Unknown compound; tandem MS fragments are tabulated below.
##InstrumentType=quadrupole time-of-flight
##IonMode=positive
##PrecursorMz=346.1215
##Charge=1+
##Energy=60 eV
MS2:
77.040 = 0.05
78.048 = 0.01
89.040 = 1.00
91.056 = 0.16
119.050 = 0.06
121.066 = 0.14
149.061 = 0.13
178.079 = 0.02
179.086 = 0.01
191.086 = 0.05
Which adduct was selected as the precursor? [M+H]+
Which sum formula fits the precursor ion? C19H21ClNO3+
Q: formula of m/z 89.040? C7H5+
Elemental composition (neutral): C19H20ClNO3
Rings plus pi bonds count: 10
Top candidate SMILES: c1c(COC)cccc1C(=O)N1CCOC(c2cccc(Cl)c2)C1
